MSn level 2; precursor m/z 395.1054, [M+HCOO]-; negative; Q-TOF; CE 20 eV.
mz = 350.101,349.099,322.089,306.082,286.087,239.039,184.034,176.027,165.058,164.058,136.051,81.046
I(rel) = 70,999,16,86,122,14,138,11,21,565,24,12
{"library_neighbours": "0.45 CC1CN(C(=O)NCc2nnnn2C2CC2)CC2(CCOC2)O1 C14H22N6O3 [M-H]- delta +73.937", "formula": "C15H16ClFN6O", "fragments": "349.099 C15H15ClFN6O-; 184.034 C9H8ClFN-; 164.058 C6H6N5O-", "smiles": "O=C(NCc1nnnn1C1CC1)NC1CC1c1ccc(Cl)c(F)c1", "name": "3-[(1R,2S)-2-(4-chloro-3-fluorophenyl)cyclopropyl]-1-[(1-cyclopropyl-1H-1,2,3,4-tetrazol-5-yl)methyl]urea"}
